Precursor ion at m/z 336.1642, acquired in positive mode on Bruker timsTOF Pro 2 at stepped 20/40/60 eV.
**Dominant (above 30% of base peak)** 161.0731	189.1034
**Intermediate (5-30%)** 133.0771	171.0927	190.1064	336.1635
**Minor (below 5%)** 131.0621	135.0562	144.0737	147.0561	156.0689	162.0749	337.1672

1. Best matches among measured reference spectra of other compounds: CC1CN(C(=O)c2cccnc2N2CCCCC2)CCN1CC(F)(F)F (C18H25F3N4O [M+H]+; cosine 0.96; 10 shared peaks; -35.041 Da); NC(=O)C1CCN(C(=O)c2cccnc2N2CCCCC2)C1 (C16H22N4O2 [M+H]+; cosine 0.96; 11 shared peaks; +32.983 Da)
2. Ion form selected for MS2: [M+H]+
3. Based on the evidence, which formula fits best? C16H19F2N5O
4. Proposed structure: O=C(Nc1cnn(CC(F)F)c1)c1cccnc1N1CCCCC1
